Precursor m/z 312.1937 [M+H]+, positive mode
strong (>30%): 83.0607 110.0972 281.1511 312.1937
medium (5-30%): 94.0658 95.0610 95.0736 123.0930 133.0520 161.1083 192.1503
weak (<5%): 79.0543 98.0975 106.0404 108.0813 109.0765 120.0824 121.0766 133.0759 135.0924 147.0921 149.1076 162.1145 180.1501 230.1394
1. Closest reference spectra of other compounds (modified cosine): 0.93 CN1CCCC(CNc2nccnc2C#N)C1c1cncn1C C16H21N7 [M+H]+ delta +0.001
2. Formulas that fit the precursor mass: C13H30FN3S2 (-0.3 ppm), C16H21N7 (+1.9 ppm), C20H25NO2 (-6.8 ppm); 22 CHNOPSFCl formulas within 10 ppm
3. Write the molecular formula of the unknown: C16H21N7
4. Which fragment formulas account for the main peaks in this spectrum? 281.1511 C15H17N6+, 192.1503 C11H18N3+, 161.1083 C10H13N2+, 133.0520 C6H5N4+, 110.0972 C7H12N+, 95.0610 C5H7N2+, 94.0658 C6H8N+, 83.0607 C4H7N2+
5. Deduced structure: N#Cc1cnc(NCC2CCCN(C)C2c2cncn2C)cn1
6. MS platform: Bruker timsTOF Pro 2
7. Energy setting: stepped 20/40/60 eV
8. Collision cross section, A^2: 179.8
